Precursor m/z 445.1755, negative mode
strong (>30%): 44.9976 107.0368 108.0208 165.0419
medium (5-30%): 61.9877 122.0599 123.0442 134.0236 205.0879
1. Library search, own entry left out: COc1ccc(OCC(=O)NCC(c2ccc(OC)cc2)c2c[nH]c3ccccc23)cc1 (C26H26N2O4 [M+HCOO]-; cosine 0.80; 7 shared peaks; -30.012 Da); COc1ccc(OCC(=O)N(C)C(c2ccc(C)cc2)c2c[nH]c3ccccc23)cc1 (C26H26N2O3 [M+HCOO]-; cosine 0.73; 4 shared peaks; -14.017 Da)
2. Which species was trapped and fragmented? [M+HCOO]-
3. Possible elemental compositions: C15H25ClF4N6 (+1.9 ppm), C18H29N2O6P (+2.4 ppm), C25H24N2O3 (-3.5 ppm), C16H26FN6O3P (-3.8 ppm); 55 CHNOPSFCl formulas within 5 ppm
4. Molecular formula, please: C25H24N2O3
5. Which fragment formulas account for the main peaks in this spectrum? 165.0419 C8H7NO3-, 134.0236 C7H4NO2-, 123.0442 C7H7O2-, 122.0599 C7H8NO-, 108.0208 C6H4O2-
6. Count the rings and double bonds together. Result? 15
7. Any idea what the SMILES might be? COc1ccc(OCC(=O)NCC(c2ccccc2)c2c[nH]c3ccccc23)cc1
8. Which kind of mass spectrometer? Orbitrap ID-X
9. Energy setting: NCE 60%
